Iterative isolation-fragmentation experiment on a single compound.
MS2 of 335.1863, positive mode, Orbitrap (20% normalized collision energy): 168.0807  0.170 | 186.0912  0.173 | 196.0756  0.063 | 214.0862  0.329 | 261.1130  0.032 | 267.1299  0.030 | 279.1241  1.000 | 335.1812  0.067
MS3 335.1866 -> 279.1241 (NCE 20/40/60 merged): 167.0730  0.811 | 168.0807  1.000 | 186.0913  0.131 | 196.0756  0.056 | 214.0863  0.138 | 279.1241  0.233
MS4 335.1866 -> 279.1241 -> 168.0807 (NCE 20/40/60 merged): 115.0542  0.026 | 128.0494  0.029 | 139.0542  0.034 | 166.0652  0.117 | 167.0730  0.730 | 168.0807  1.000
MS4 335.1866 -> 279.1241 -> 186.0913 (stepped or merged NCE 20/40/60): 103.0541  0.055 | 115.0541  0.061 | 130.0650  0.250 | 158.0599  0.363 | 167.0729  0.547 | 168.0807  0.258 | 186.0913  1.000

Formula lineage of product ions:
C20H23N4O+ -(C4H8)-> C16H15N4O+ -(C4H5N3O)-> C12H10N+
Question: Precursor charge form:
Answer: [M+H]+
Question: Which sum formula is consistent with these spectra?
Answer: C20H22N4O
Question: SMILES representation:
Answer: CC(C)(C)n1nccc1NC(=O)c1nc2ccccc2cc1C1CC1
